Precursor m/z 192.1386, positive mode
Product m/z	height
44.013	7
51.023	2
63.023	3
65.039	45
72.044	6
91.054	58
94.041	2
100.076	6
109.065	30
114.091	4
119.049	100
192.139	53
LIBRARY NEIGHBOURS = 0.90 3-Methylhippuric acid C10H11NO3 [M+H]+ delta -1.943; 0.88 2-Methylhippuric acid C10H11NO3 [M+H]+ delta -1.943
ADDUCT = [M+H]+
FORMULA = C12H17NO
FRAGMENTS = 119.049 C8H7O+, 100.076 C5H10NO+, 91.054 C7H7+, 72.044 C3H6NO+
NEUTRAL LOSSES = C4H11N (diethylamine) to 119.049
CLASS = Benzenoids > Benzene and substituted derivatives > Toluenes
GROUPS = amide, benzene ring
SMILES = CCN(CC)C(=O)c1cccc(C)c1
NAME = Diethyltoluamide
INSTRUMENT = Orbitrap ID-X, MSn scans merged into one pseudo-MS2
COLLISION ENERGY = NCE 20/30/40/60 merged
